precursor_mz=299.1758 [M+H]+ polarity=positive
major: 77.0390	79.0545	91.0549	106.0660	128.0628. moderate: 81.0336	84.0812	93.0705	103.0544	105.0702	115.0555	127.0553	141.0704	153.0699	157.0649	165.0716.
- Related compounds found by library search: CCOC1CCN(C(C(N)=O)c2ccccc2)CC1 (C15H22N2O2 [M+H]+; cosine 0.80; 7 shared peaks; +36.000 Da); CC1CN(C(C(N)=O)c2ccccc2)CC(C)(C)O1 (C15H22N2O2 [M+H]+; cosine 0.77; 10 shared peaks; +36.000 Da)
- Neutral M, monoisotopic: 298.1681
- Assigned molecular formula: C18H22N2O2
- Candidate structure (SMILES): CC1CCN(C(=O)C(N)c2ccccc2)C(c2ccco2)C1
- Best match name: 2-amino-1-[2-(furan-2-yl)-4-methylpiperidin-1-yl]-2-phenylethan-1-one
- Instrument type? Bruker timsTOF Pro 2
- Energy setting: 60 eV
- CCS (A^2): 169.4
